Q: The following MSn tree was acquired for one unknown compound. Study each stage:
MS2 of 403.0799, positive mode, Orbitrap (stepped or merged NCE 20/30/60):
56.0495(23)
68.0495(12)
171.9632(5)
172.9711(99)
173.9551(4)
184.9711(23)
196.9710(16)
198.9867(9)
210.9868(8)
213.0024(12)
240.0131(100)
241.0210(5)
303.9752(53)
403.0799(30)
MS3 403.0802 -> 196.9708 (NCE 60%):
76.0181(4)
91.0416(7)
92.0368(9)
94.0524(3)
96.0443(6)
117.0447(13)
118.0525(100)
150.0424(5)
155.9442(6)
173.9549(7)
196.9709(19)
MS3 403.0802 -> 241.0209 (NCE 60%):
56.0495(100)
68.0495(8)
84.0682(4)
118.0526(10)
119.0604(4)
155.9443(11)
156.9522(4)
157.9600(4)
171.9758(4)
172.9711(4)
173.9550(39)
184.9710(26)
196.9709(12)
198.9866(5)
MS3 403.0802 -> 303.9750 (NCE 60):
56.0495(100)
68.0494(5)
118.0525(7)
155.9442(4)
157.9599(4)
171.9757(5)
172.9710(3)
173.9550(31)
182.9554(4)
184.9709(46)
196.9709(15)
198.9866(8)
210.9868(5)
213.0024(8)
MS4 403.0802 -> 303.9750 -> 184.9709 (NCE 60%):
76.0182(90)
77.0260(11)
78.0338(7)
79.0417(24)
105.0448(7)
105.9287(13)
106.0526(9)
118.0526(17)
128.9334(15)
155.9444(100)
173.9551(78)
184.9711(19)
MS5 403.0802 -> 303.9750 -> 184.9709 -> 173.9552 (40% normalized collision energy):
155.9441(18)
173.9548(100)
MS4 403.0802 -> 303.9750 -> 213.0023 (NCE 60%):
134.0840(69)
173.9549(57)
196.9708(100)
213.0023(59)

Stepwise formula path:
C15H24BrN4O2S+ -(C8H18N2O2S)-> C7H6BrN2+
C15H24BrN4O2S+ -(C6H12NO2S)-> C9H12BrN3+
C15H24BrN4O2S+ -(C6H13N)-> C9H11BrN3O2S+ -(C3H5NO2S)-> C6H6BrN2+
C15H24BrN4O2S+ -(C6H13N)-> C9H11BrN3O2S+ -(CHNO2S)-> C8H10BrN2+
Q: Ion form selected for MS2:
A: [M+H]+
Q: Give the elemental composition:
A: C15H23BrN4O2S
Q: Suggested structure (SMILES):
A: C1CN(S(=O)(=O)N2CCN(c3ccc(Br)cn3)CC2)CCC1C
